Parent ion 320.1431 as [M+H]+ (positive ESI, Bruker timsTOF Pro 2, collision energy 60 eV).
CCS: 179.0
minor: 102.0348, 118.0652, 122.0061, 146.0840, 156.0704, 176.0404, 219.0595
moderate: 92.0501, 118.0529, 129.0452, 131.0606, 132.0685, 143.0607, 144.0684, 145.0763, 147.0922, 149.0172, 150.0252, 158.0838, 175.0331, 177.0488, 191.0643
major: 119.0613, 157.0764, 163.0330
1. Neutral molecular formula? C16H21N3O2S
2. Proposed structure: CCn1c(SCC(=O)NCC2CCCO2)nc2ccccc21
